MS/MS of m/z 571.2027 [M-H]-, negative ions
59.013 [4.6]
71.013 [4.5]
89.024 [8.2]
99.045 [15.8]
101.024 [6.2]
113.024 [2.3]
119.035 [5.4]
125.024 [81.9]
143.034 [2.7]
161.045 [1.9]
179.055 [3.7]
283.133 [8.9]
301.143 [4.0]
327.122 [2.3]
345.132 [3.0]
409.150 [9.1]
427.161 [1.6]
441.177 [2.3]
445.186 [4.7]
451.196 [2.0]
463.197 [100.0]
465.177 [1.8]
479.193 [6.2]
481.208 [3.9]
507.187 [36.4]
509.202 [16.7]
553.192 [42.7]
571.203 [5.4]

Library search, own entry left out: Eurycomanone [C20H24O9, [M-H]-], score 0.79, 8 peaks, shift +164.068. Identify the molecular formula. C26H36O14. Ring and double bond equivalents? 9. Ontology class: Lipids and lipid-like molecules > Prenol lipids. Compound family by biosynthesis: Terpenoids; Triterpenoids. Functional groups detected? lactone; alcohol; glycoside. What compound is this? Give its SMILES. C=C1C(O)C2(O)OCC34C(CC5C(C)=CC(OC6OC(CO)C(O)C(O)C6O)C(O)C5(C)C23)OC(=O)C(O)C14O. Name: Eurycomanol 2-O-. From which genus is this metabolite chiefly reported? Eurycoma. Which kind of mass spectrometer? Orbitrap ID-X. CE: NCE 20%.
